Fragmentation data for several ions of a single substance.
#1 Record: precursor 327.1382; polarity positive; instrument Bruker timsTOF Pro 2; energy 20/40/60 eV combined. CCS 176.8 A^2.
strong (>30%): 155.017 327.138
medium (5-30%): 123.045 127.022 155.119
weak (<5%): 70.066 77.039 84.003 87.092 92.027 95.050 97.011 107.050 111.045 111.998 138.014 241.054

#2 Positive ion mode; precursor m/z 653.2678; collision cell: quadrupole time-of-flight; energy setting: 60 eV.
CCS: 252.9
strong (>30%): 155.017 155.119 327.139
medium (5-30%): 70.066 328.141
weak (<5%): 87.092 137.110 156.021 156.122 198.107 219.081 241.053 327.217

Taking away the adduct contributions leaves 326.1309 from 327.1382 as [M+H]+, 326.1303 from 653.2678 as [2M+H]+.
FORMULA: C15H22N2O4S
FRAGMENTS: from the [2M+H]+ precursor, 241.053 C11H13O4S+; 155.119 C8H15N2O+; 155.017 C7H7O2S+; 87.092 C4H11N2+; 70.066 C4H8N+
SMILES: COc1ccc(S(=O)(=O)CC(C)C(=O)N2CCC(N)C2)cc1
